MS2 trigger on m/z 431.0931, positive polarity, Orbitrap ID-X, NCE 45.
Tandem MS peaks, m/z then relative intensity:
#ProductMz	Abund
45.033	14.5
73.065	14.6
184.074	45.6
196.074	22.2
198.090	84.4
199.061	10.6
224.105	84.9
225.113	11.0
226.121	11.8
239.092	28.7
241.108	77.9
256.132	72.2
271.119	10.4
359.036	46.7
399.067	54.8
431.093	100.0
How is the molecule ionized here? [M+H]+
Anyone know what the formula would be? C20H19ClN4O3S
What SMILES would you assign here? C(CCn1c(N)c(S(=O)(=O)c2ccc(Cl)cc2)c2nc3ccccc3nc21)OC
